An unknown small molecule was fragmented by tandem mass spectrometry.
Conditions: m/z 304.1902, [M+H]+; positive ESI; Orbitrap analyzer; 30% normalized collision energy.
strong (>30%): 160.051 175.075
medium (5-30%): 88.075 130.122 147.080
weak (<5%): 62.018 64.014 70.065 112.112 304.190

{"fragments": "175.075 C11H11O2+; 160.051 C10H8O2+; 147.080 C10H11O+; 130.122 C7H16NO+; 88.075 C4H10NO+", "formula": "C18H25NO3", "groups": "amide, methoxy, benzene ring", "smiles": "COc1ccc(C2CC2C(=O)N2CCC(C)OC(C)C2)cc1"}
